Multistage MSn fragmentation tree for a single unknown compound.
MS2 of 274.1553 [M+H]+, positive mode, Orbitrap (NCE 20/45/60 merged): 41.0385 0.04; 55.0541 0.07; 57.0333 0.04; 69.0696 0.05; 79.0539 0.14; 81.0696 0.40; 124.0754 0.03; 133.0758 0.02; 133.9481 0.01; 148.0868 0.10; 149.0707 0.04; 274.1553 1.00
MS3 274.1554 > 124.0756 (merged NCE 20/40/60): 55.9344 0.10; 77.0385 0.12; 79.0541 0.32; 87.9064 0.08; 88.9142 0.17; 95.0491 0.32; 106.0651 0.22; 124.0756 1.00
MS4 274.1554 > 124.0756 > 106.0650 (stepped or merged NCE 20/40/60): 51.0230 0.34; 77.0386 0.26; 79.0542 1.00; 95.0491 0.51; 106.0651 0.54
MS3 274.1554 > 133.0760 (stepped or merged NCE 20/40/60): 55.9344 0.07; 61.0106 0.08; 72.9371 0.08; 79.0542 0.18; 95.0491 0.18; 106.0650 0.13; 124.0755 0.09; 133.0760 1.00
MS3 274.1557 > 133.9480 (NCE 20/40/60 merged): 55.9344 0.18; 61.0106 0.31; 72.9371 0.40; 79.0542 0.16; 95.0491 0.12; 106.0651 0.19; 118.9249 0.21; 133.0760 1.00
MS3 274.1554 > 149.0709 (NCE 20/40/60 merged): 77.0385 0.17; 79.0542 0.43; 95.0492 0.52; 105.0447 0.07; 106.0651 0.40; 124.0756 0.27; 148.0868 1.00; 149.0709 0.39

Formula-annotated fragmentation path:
C15H20N3O2+ -(C7H11NO2)-> C8H9N2+
C15H20N3O2+ -(C7H11NO)-> C8H9N2O+
Formula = C15H19N3O2
Smiles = Cc1cc(C)nc(-c2noc(C3CCCOCC3)n2)c1
